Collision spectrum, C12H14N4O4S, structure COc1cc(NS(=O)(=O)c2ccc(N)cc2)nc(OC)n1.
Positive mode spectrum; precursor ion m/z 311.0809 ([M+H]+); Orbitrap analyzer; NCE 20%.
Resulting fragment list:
abundant (>30%): 156.011 [C6H6NO2S+],156.077 [C6H10N3O2+],311.081 [C12H15N4O4S+]
less abundant (5-30%): 108.044,218.023 [C6H8N3O4S+],245.103
low abundance (<5%): 92.049 [C6H6N+]
